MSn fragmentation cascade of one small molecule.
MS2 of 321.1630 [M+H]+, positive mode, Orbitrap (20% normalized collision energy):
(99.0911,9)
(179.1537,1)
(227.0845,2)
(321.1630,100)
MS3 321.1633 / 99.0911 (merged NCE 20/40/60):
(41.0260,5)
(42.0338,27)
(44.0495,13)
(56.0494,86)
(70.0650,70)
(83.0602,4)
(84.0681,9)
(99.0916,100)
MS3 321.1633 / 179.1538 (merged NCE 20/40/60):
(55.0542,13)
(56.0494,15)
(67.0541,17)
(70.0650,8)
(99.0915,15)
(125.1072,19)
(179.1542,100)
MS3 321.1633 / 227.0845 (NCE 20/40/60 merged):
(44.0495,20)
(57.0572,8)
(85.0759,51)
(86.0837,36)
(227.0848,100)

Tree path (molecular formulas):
C17H25N2O2S+, minus C12H14O2S gives C5H11N2+
C17H25N2O2S+, minus C6H6O2S gives C11H19N2+
C17H25N2O2S+, minus C7H10 gives C10H15N2O2S+
FORMULA	C17H24N2O2S
SMILES	O=S(=O)(c1ccccc1)N1CCN(CC2CC=CCC2)CC1
NAME	1-(cyclohex-3-en-1-ylmethyl)-4-(phenylsulfonyl)piperazine
